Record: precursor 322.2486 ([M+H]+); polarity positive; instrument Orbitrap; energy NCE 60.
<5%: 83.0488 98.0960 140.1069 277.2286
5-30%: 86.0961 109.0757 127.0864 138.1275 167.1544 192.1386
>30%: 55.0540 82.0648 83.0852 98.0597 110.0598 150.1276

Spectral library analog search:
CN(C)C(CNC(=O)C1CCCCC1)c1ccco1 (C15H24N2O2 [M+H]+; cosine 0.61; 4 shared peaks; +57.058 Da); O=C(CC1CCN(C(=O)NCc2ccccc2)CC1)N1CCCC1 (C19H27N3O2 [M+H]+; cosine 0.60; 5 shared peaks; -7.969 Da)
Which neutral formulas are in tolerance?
C18H31N3O2 (-0.9 ppm), C13H32ClN7 (+1.7 ppm), C15H32FN3O3 (-4.5 ppm); 5 CHNOPSFCl formulas within 5 ppm
Write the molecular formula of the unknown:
C18H31N3O2
Exercise: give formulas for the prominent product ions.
150.1276 C10H16N+; 127.0864 C6H11N2O+; 110.0598 C6H8NO+; 109.0757 C6H9N2+; 98.0597 C5H8NO+; 83.0852 C6H11+; 82.0648 C5H8N+; 55.0540 C4H7+
Predicted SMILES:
NC(=O)C1(N2CCCCC2)CCN(C(=O)C2CCCCC2)CC1
